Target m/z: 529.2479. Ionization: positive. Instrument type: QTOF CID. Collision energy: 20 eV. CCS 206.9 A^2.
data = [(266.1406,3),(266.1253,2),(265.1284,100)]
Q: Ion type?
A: [2M+H]+
Q: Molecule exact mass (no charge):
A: 264.1198
Q: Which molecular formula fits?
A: C10H15F3N4O
Q: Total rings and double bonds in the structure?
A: 4
